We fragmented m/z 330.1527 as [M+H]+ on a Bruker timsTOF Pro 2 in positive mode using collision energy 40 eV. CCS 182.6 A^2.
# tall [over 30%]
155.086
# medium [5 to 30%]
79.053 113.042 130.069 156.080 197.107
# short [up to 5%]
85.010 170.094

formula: C19H23NO2S
name: N-[(4-hydroxythian-4-yl)methyl]-2-(naphthalen-2-yl)propanamide
smiles: CC(C(=O)NCC1(O)CCSCC1)c1ccc2ccccc2c1
